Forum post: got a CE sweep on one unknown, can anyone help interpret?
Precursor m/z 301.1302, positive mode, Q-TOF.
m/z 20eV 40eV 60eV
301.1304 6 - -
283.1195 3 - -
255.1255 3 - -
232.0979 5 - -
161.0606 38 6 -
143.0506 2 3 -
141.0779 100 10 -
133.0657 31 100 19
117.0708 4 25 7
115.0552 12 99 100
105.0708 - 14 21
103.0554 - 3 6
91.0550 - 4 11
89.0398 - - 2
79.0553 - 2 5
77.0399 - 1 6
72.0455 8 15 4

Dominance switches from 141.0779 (C5H9N4O+) to 115.0552 (C9H7+) across the collision energy range.
Adduct	[M+H]+
Fragments	161.0606 C10H9O2+; 141.0779 C5H9N4O+; 133.0657 C9H9O+; 117.0708 C9H9+; 115.0552 C9H7+; 105.0708 C8H9+; 91.0550 C7H7+; 72.0455 C3H6NO+
Formula	C15H16N4O3
Smiles	O=C(CCn1ccnn1)NC1CC(C(=O)O)c2ccccc21
